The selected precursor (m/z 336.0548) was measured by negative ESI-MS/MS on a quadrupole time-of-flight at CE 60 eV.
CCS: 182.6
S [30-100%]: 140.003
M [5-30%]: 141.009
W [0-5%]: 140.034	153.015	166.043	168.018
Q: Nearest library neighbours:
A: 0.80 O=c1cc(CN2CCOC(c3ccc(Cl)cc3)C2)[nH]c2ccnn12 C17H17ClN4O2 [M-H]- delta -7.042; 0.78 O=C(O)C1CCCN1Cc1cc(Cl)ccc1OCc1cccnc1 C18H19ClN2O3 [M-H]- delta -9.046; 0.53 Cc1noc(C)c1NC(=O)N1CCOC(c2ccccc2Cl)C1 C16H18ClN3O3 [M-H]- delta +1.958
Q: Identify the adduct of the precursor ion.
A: [M-H]-
Q: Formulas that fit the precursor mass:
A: C10H18F3NO4S2 (-2.5 ppm), C17H17Cl2NO2 (-4.6 ppm), C8H19Cl2FN5O2P (-5.0 ppm), C21H8FN3O (-9.1 ppm); 92 CHNOPSFCl formulas within 10 ppm
Q: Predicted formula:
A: C17H17Cl2NO2
Q: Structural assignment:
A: Oc1cccc(CN2CCOC(c3ccc(Cl)cc3)C2)c1Cl
